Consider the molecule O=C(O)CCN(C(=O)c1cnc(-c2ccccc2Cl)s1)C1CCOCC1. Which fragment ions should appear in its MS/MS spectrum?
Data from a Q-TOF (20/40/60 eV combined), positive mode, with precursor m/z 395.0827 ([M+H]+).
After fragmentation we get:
# strong
195.9992 [C9H7ClNS+], 395.0838 [C18H20ClN2O4S+]
# medium
193.9835 [C9H5ClNS+], 221.9782 [C10H5ClNOS+], 251.0050 [C11H8ClN2OS+], 311.0260 [C13H12ClN2O3S+]
# weak
154.9724
